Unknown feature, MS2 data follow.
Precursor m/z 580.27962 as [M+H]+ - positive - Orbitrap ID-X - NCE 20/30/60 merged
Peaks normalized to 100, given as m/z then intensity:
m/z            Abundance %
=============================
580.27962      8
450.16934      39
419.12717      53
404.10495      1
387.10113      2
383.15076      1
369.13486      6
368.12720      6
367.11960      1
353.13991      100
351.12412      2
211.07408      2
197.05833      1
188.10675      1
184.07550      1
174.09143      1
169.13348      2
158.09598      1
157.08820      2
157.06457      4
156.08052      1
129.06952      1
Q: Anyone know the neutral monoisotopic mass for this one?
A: 579.2725
Q: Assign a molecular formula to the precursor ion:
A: C30H39ClN7O3+
Q: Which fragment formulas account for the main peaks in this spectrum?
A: 450.16934 C24H25ClN5O2+, 419.12717 C23H20ClN4O2+, 353.13991 C22H17N4O+
Q: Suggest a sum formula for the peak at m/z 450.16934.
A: C24H25ClN5O2+
Q: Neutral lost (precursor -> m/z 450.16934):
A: C6H14N2O
Q: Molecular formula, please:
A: C30H38ClN7O3
Q: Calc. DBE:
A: 15
Q: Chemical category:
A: Benzene and substituted derivatives
Q: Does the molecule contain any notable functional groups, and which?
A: amide; alcohol; methoxy; tertiary amine; aniline nitrogen; benzene ring; piperazine
Q: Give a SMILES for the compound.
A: CNC(=O)c1ccccc1Nc1nc(Nc2ccc3c(c2OC)CCCC(N2CCN(CCO)CC2)C3)ncc1Cl
